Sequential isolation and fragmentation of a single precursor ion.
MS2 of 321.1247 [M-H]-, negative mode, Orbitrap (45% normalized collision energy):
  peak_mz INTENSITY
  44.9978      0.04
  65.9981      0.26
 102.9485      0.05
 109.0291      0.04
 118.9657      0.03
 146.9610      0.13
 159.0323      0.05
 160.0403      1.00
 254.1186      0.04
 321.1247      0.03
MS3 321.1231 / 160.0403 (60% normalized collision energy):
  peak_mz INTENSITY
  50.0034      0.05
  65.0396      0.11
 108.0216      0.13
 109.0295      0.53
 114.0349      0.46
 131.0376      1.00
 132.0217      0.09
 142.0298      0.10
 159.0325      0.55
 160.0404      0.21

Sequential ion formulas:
C19H17N2O3-, minus C10H11NO gives C9H6NO2-
Which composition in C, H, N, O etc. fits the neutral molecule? C19H18N2O3. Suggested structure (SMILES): N#CC(=Cc1ccc(O)c(O)c1)C(=O)NCCCc1ccccc1. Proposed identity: TYRPHOSTIN AG 555.
